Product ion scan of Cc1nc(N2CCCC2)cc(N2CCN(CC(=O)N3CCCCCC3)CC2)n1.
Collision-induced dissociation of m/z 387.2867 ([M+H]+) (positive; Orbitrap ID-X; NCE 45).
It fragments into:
- large [> 30 %]: 205.145 [C11H17N4+]
- medium [5–30 %]: 179.129 [C9H15N4+], 231.160 [C13H19N4+], 260.187 [C14H22N5+], 387.286 [C21H35N6O+]
- small [≤ 5 %]: 203.129 [C11H15N4+]
